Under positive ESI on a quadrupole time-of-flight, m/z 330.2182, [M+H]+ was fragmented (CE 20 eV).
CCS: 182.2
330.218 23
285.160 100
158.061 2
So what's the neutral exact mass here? 329.2103. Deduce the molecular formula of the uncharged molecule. C19H27N3O2. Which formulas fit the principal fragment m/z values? 285.160 C17H21N2O2+. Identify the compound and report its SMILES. n1(C)c(C(=O)N(CCN(C)C)CC2CCCO2)cc2ccccc21.
